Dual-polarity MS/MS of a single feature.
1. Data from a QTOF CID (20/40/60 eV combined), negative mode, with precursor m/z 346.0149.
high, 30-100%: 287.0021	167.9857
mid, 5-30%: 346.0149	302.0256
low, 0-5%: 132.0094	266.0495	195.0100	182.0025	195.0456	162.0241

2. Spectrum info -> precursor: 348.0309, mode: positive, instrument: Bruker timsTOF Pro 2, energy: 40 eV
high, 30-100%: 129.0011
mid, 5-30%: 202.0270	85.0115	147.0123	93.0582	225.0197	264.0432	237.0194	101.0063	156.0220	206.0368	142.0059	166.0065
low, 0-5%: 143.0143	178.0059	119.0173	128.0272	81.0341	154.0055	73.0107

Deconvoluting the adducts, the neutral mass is 347.0222 from 346.0149 as [M-H]-, 347.0236 from 348.0309 as [M+H]+.
1. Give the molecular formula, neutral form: C13H14ClNO6S
2. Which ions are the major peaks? from the [M-H]- precursor, 302.0256 C12H13ClNO4S-, 287.0021 C11H10ClNO4S-, 266.0495 C12H12NO4S-, 167.9857 C7H3ClNO2-, 132.0094 C7H2NO2-
3. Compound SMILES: O=C(O)COc1ccc(NC(=O)C2CCS(=O)(=O)C2)cc1Cl
4. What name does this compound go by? 2-[2-chloro-4-(1,1-dioxo-1lambda6-thiolane-3-amido)phenoxy]acetic acid
